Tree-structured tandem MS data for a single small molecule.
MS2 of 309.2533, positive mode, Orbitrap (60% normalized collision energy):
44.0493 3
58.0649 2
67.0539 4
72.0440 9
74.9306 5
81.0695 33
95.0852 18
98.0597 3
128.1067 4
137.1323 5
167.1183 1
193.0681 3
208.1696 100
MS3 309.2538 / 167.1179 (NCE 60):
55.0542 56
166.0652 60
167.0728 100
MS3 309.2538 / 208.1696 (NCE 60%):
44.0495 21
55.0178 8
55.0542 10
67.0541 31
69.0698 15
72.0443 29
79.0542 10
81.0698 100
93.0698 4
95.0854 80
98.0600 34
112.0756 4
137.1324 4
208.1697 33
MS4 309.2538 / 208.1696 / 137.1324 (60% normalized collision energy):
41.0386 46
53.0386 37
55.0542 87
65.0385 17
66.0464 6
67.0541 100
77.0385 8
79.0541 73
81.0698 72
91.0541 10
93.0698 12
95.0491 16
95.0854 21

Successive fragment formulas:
C18H33N2O2+, minus C9H18O gives C9H15N2O+
C18H33N2O2+, minus C5H11NO gives C13H22NO+, minus C3H5NO gives C10H17+
{"adduct": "[M+H]+", "formula": "C18H32N2O2", "smiles": "O=C(NCCN1CCC(O)CC1)C1CCCC2CCCCC21"}
